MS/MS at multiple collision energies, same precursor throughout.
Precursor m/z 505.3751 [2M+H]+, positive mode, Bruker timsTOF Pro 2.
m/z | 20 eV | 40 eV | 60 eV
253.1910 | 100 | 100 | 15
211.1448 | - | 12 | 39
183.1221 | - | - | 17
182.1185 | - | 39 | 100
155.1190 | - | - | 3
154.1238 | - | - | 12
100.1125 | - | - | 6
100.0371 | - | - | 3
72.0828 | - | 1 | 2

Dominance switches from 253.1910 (C14H25N2O2+) to 182.1185 (C10H16NO2+) across the collision energy range.
{"formula": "C14H24N2O2", "smiles": "C1C(=O)N(C(C)C)CC1C(=O)N1CCC(C)(C)C1"}
